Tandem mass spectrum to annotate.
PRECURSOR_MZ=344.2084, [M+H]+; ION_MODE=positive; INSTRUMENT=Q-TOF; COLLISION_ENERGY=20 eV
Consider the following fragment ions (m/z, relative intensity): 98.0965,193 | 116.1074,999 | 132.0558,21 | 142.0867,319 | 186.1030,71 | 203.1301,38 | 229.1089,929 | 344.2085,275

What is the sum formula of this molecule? C18H25N5O2
What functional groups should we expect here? alcohol; nitrile; urea; pyridine; piperidine; pyrrolidine
Putative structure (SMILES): CC(O)C1CCN(C(=O)NC2CCN(c3ccc(C#N)cn3)CC2)C1
